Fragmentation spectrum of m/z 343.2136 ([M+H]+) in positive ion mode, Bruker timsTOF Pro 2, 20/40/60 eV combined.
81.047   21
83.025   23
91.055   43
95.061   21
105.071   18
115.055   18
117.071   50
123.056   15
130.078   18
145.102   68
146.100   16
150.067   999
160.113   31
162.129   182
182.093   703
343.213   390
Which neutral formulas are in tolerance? C10H28FN8O2P (+1.9 ppm), C19H26N4O2 (+2.2 ppm), C14H26F4N4O (+6.0 ppm), C16H30N4O2S (-7.7 ppm), C13H31ClN4O4 (+8.6 ppm); 33 CHNOPSFCl formulas within 10 ppm
What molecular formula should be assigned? C19H26N4O2
Structure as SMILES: COCCc1cc(NC(=O)N2CCC(c3ccccc3)C2C)n(C)n1
Can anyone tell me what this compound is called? N-[3-(2-methoxyethyl)-1-methyl-1H-pyrazol-5-yl]-2-methyl-3-phenylpyrrolidine-1-carboxamide
